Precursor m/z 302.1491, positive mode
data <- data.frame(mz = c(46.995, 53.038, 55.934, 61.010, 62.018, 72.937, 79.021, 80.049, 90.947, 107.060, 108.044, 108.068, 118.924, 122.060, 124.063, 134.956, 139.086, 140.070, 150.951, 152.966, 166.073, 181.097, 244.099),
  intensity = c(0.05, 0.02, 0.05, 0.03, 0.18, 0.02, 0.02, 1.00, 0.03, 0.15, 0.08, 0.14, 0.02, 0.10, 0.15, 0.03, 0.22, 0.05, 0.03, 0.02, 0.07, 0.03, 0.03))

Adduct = [M+H]+
Formula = C16H19N3O3
Precursor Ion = C16H20N3O3+
Fragments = 139.086 C7H11N2O+, 107.060 C6H7N2+, 80.049 C5H6N+
Smiles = O(C)c1ccc(NC(C)=O)cc1NC(=O)CCn1cccc1
Name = N-[5-(acetylamino)-2-methoxyphenyl]-3-(1H-pyrrol-1-yl)propanamide
Instrument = Orbitrap ID-X
Collision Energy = NCE 60%
